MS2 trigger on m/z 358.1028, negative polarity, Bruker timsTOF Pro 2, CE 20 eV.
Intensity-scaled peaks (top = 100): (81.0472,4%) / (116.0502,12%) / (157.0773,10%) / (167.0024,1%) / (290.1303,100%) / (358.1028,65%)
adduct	[M-H]-
neutral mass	359.1104
formula	C18H18FN3O2S
precursor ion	C18H17FN3O2S-
smiles	Cc1nccn1-c1ccccc1CNS(=O)(=O)Cc1ccccc1F
